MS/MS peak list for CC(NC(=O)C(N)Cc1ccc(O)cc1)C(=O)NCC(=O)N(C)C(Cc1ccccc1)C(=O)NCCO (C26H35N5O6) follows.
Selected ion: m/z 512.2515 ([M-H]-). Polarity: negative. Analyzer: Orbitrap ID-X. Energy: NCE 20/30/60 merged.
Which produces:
<pre>
(73.0403, 139) "C2H5N2O-"
(74.0242, 186)
(101.0716, 171) "C4H9N2O-"
(158.0932, 725) "C6H12N3O2-"
(290.1126, 190)
(308.1237, 999)
(321.1551, 648) "C15H21N4O4-"
(512.2498, 815) "C26H34N5O6-"
</pre>
